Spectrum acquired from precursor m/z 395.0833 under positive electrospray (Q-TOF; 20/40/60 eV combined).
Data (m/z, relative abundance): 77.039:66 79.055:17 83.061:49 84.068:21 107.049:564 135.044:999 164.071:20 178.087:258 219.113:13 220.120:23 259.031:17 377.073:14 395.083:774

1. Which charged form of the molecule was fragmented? [M+H]+
2. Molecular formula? C18H19ClN2O4S
3. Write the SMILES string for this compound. O=C(O)c1ccc(CN2CCN(S(=O)(=O)c3ccc(Cl)cc3)CC2)cc1
